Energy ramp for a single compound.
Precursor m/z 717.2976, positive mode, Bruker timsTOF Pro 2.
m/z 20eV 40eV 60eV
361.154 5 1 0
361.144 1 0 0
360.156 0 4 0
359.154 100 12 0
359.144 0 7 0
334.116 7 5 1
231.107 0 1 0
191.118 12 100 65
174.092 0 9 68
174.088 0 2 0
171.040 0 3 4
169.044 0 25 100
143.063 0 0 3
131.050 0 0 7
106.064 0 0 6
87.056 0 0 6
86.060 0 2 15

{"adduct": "[2M+H]+", "formula": "C18H22N4O2S", "smiles": "CCCc1cnc(NC(=O)N2CCNC(=O)CC2c2ccccc2)s1"}
